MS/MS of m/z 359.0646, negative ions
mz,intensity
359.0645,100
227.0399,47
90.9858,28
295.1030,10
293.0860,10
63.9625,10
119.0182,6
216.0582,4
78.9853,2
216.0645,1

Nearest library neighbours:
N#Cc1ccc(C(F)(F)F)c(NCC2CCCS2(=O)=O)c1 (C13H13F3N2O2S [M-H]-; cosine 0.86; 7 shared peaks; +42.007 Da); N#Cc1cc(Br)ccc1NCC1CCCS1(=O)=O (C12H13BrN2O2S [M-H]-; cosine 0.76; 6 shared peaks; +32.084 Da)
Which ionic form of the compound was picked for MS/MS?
[M-H]-
Provide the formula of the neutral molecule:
C16H16N4O2S2
Precursor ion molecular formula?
C16H15N4O2S2-
Output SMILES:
O=S1(=O)CCCC1CNc1nc(-c2ccccn2)nc2sccc12
Instrument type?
Bruker timsTOF Pro 2
CE:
stepped 20/40/60 eV
CCS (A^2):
183.4
